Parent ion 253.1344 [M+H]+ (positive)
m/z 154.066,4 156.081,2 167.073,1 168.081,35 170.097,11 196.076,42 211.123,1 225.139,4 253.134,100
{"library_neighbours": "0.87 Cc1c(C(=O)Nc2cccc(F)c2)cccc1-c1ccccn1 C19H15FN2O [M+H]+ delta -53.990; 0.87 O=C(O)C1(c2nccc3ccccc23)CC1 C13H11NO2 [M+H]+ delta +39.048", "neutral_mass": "252.1263", "formula": "C16H16N2O", "smiles": "O=C(NC1CC1)C1CC1c1ccnc2ccccc12", "name": "rac-(1R,2R)-N-cyclopropyl-2-(quinolin-4-yl)cyclopropane-1-carboxamide", "instrument": "Bruker timsTOF Pro 2", "collision_energy": "20 eV", "ccs": "163.9"}
